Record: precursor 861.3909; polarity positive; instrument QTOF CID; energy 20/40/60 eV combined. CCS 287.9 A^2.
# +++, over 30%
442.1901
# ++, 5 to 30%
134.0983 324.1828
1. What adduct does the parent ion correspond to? [2M+Na]+
2. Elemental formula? C20H29N5O3S
3. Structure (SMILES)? Cc1cc(NC(=O)CN(C)Cc2ccccc2N(C)C)n(C2CCS(=O)(=O)C2)n1
